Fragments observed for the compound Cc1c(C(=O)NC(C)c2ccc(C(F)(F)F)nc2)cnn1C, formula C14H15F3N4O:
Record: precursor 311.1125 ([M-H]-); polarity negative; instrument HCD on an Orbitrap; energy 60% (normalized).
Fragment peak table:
m/z (Th)	41.998	68.995	76.018	95.061	146.021	183.011	184.019	190.010	200.019
I	0.069	0.277	0.100	0.098	1.000	0.387	0.044	0.041	0.038
assignment	CNO-	-	-	-	-	-	-	-	-
